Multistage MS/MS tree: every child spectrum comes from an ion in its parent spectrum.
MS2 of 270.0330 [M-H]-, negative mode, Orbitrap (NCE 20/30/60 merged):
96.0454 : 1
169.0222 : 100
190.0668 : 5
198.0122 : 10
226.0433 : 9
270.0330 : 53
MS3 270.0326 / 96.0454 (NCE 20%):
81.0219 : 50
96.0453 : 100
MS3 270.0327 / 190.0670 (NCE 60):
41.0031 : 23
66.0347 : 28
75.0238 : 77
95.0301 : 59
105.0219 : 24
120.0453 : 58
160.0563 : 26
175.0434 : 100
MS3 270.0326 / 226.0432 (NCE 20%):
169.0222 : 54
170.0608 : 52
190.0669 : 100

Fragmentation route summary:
C12H10ClFNO3-, minus C7H4ClFO2 gives C5H6NO-
C12H10ClFNO3-, minus CHClO2 gives C11H9FNO-
C12H10ClFNO3-, minus CO2 gives C11H10ClFNO-
Q: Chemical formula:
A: C12H11ClFNO3
Q: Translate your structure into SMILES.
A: c1(C2C(C(=O)O)CC(=O)N2C)ccc(Cl)c(F)c1
Q: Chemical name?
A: 2-(4-chloro-3-fluorophenyl)-1-methyl-5-oxopyrrolidine-3-carboxylic acid
